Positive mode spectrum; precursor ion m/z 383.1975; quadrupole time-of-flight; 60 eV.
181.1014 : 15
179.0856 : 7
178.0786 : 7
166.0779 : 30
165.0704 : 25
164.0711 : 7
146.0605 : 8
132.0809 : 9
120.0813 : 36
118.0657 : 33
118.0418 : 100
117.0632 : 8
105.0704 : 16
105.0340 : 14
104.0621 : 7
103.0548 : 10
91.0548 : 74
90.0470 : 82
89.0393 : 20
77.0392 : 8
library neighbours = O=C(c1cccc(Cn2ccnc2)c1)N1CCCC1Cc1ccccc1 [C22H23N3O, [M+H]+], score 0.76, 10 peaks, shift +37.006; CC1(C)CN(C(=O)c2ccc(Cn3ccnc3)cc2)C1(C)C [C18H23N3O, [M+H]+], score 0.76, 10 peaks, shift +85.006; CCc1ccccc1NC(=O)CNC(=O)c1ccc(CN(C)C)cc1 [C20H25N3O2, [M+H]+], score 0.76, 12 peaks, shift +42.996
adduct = [M+H]+
formula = C22H26N2O4
fragments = 120.0813 C8H10N+, 118.0657 C8H8N+, 118.0418 C8H6O+, 91.0548 C7H7+, 90.0470 C7H6+
diagnostic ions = 105.0340 = benzoyl, 91.0548 = benzyl/tropylium, 77.0392 = phenyl
smiles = O=C(O)CN(CCc1ccccc1)C(=O)c1ccc(CN2CCOCC2)cc1
